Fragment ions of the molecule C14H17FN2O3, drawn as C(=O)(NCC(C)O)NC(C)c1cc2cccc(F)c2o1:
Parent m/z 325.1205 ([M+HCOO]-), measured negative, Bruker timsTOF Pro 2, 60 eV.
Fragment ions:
> 30 % at m/z 137.040 [C8H6FO-]; 178.066.
5–30 % at m/z 89.040 [C7H5-]; 96.032; 135.025 [C8H4FO-]; 155.080.
≤ 5 % at m/z 111.022; 111.055 [C5H7N2O-]; 117.034 [C8H5O-]; 137.072; 162.036 [C9H5FNO-].
Ion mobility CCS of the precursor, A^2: 188.8
